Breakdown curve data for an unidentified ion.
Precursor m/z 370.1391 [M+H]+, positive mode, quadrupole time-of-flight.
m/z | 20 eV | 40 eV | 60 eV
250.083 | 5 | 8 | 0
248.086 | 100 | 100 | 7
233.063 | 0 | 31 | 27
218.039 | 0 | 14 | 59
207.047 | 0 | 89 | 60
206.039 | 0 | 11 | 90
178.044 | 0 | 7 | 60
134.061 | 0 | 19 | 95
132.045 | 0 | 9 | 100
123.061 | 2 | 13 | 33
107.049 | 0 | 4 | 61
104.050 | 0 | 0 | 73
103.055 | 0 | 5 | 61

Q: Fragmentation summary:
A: 248.086 C12H14N3OS+, 233.063 C11H11N3OS+, 218.039 C10H8N3OS+, 207.047 C9H9N3OS+, 206.039 C9H8N3OS+, 123.061 C8H8F+, 107.049 C7H7O+, 103.055 C8H7+
Q: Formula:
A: C20H20FN3OS
Q: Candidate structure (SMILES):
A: C=CCn1c(SC(C)c2ccc(F)cc2)nnc1-c1ccccc1OC
Q: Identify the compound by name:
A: 3-{[1-(4-fluorophenyl)ethyl]sulfanyl}-5-(2-methoxyphenyl)-4-(prop-2-en-1-yl)-4H-1,2,4-triazole
